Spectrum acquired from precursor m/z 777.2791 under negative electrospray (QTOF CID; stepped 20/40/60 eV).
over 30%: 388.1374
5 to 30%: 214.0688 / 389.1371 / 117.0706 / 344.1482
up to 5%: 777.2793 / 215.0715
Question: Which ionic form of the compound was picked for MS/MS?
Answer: [2M-H]-
Question: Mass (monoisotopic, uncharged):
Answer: 389.1439
Question: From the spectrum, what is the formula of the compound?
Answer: C21H21F2NO4
Question: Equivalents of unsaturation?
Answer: 11
Question: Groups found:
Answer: carboxylic acid; amide; benzene ring; pyrrolidine
Question: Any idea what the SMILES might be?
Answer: Cc1cc(C(=O)N2CC(C(=O)O)C(c3ccccc3)C2)cc(C)c1OC(F)F
